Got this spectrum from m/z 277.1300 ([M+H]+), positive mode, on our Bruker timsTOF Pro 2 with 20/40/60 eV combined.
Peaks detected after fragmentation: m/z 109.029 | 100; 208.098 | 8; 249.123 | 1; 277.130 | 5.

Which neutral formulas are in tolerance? C13H16N4O3 (+1.7 ppm), C7H18F2N4O5 (-6.5 ppm), C13H19ClF2N2 (+8.1 ppm); 16 CHNOPSFCl formulas within 10 ppm. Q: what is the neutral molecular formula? C13H16N4O3. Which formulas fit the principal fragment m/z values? 208.098 C11H14NO3+, 109.029 C6H5O2+. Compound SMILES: Cc1occc1C(=O)N1CCOC(Cn2ccnn2)C1.
